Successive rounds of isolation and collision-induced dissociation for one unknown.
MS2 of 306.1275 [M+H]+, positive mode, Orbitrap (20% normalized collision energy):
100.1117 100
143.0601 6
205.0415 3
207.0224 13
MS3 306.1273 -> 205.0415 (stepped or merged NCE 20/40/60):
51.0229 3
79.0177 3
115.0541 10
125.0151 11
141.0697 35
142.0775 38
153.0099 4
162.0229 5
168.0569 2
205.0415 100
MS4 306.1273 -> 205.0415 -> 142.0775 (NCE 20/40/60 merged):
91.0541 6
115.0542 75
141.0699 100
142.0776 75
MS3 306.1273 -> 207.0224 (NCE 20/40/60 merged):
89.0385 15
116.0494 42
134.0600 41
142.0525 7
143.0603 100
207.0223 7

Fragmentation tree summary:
C15H20N3O2S+ -(C6H13N)-> C9H7N2O2S+
1. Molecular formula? C15H19N3O2S
2. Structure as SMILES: CC1CCN(S(=O)(=O)Nc2cccc3cccnc23)CC1
